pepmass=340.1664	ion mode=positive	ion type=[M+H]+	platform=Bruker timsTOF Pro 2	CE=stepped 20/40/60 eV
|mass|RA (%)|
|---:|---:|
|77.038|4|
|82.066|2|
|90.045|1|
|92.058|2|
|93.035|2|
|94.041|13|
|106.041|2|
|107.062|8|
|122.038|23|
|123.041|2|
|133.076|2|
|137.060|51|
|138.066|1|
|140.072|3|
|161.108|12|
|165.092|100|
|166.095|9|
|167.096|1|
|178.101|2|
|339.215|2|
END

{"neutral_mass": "339.1583", "formula": "C19H21N3O3", "rdbe": "11", "smiles": "CCOc1cc(CNC(=O)Cn2ncc3ccccc32)ccc1OC"}
